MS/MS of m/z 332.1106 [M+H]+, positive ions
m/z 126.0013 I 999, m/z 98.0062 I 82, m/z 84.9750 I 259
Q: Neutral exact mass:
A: 331.1024
Q: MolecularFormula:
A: C13H21N3O3S2
Q: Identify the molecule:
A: N-methyl-N-[1-(3-methyl-1,2-thiazole-4-carbonyl)piperidin-4-yl]ethane-1-sulfonamide
Q: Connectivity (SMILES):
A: CCS(=O)(=O)N(C)C1CCN(C(=O)c2csnc2C)CC1
Q: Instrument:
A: Bruker timsTOF Pro 2
Q: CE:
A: 60 eV
Q: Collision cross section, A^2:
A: 171.7
